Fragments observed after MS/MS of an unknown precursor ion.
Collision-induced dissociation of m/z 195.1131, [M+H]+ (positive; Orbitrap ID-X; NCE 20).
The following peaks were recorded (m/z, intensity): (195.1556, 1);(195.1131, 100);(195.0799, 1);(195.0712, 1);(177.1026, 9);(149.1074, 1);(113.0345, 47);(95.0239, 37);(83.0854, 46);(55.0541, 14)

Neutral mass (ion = [M+H]+): 195.1131 - 1.0073 = 194.1058 Da.
For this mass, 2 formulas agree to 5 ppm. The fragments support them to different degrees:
C10H14N2O2 +1.5 ppm, 100%
C7H15FN2O3 -4.4 ppm, 39%
Peak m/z 149.1074 is consistent with C9H13N2+, a subformula of C10H14N2O2 but not of C7H15FN2O3.
best_formula=C10H14N2O2 ppm_error=+1.5 rdbe=5
Major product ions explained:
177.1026 C10H13N2O+, loss of water (H2O)
113.0345 C4H5N2O2+, loss of C6H10
95.0239 C4H3N2O+, loss of C6H12O
83.0854 C6H11+, loss of C4H4N2O2
55.0541 C4H7+, loss of C6H8N2O2
With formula C10H14N2O2, the structure that explains the spectrum is O=C(O)c1ccn(C2CCCCC2)n1.
